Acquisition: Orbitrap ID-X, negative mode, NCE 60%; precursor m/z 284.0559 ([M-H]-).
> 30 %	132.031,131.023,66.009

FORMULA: C10H12ClN5O3
CLASS: Purine nucleosides / Purine 2-deoxyribonucleosides
SMILES: OC1CC(n2cnc3c(N)nc(Cl)nc32)OC1CO
NAME: Cladribine
